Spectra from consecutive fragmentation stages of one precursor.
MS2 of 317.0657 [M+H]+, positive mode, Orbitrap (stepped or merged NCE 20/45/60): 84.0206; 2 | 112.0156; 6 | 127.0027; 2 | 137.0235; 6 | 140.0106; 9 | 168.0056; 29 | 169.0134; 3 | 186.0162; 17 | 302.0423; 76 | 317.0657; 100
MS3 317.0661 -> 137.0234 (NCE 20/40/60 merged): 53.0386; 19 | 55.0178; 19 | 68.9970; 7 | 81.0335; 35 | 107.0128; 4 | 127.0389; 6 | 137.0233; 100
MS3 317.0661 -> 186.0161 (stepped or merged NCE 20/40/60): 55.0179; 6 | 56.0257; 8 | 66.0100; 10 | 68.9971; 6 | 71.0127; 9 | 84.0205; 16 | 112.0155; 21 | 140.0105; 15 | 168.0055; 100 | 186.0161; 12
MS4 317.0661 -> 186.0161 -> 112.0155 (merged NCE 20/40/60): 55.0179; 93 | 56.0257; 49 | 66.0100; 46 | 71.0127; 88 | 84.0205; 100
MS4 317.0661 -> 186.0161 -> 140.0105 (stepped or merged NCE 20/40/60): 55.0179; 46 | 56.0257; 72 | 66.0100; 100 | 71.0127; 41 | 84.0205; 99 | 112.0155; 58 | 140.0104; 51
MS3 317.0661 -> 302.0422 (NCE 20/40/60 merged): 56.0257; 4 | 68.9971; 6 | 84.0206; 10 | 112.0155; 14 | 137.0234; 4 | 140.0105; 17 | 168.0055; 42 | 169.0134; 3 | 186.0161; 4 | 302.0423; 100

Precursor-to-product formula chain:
C16H13O7+ -(CH3)-> C15H10O7+
Question: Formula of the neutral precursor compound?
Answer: C16H12O7
Question: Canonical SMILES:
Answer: c1(O)cc2oc(-c3ccc(O)c(O)c3)cc(=O)c2c(O)c1OC
Question: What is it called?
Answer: 6-Methoxyluteolin
